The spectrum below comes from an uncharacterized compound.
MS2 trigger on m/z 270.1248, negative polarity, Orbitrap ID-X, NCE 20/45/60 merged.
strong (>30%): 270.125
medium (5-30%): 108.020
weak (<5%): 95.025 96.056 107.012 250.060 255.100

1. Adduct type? [M-H]-
2. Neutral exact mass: 271.1321
3. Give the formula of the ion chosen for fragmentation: C15H16N3O2-
4. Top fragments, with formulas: 255.100 C14H13N3O2-; 108.020 C4H2N3O-; 107.012 C4HN3O-
5. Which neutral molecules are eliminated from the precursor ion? CH3 (a methyl radical) to 255.100
6. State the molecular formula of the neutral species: C15H17N3O2
7. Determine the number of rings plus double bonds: 9
8. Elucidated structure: Cn1cc(NC(=O)c2cccc(C3CCOC3)c2)cn1
